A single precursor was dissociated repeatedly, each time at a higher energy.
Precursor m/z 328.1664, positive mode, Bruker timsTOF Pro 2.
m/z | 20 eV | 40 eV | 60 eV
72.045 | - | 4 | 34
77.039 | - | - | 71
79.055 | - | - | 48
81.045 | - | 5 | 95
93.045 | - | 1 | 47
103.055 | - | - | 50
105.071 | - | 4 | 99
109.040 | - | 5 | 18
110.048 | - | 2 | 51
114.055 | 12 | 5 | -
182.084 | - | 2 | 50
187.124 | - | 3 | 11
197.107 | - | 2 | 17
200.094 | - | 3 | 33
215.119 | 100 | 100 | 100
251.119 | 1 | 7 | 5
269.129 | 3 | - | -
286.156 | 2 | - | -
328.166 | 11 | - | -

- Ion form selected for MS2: [M+H]+
- Fragment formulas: 215.119 C13H15N2O+, 200.094 C12H12N2O+, 197.107 C13H13N2+, 187.124 C12H15N2+, 182.084 C12H10N2+, 114.055 C5H8NO2+, 110.048 C5H6N2O+, 109.040 C5H5N2O+
- From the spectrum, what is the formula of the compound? C18H21N3O3
- Which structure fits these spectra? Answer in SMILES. CC(=O)NCCC(=O)Nc1cccnc1Oc1cccc(C)c1C
